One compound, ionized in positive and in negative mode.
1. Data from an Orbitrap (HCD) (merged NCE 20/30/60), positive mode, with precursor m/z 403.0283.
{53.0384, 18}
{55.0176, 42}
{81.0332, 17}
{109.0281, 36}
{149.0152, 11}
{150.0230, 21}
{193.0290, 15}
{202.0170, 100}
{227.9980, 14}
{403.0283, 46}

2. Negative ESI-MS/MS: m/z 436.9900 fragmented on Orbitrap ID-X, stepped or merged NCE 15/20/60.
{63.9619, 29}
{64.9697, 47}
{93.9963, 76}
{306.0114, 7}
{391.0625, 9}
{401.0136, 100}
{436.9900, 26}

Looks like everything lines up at 402.0210 from 403.0283 as [M+H]+; 402.0206 from 436.9900 as [M+Cl]- neutral.
Question: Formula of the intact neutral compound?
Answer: C16H16Cl2N2O4S
Question: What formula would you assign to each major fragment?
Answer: from the [M+H]+ precursor, 202.0170 C7H8NO4S+, 150.0230 C9H7Cl+, 109.0281 C6H5O2+, 55.0176 C3H3O+, 53.0384 C4H5+
Question: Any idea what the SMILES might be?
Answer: CNS(=O)(=O)c1cc(C(=O)N2CCc3c(Cl)cc(Cl)cc3C2)c(C)o1
Question: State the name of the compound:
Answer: 4-(5,7-dichloro-1,2,3,4-tetrahydroisoquinoline-2-carbonyl)-N,5-dimethylfuran-2-sulfonamide
